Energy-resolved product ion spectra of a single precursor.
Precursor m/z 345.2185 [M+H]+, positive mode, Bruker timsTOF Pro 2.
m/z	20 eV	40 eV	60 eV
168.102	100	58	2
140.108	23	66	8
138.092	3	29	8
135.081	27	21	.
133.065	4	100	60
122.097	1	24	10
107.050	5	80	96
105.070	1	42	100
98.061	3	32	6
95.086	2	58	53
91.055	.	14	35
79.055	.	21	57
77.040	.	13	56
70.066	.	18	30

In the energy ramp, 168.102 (C9H14NO2+) starts as the base peak and 105.070 (C8H9+) ends as it.
1. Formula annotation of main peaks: 168.102 C9H14NO2+; 140.108 C8H14NO+; 138.092 C8H12NO+; 135.081 C9H11O+; 133.065 C9H9O+; 122.097 C8H12N+; 107.050 C7H7O+; 105.070 C8H9+
2. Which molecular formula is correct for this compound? C20H28N2O3
3. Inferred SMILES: CCOc1ccc(C2CC2NC(=O)N2CCC(C3CCOC3)C2)cc1
